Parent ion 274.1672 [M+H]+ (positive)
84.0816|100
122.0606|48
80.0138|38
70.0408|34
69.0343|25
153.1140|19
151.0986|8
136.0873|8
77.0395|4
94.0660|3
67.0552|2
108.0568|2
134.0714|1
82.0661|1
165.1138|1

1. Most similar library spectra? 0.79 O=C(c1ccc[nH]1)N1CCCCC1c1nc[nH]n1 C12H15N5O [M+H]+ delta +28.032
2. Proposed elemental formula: C14H19N5O
3. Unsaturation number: 8
4. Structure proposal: c1nc(C2CCCCN2Cc2cnoc2C2CC2)n[nH]1
5. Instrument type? Bruker timsTOF Pro 2
6. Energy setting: 40 eV
